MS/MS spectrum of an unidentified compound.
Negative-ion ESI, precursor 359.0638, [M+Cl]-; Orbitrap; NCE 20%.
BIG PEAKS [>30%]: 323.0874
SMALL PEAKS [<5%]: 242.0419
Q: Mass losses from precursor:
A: ClH (hydrogen chloride) to 323.0874
Q: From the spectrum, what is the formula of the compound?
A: C13H11F3N6O
Q: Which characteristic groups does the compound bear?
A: amide; pyridine; imidazole; trifluoromethyl
Q: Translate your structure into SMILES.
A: O=C(Cn1ccnc1)NCc1nnc2cc(C(F)(F)F)ccn12
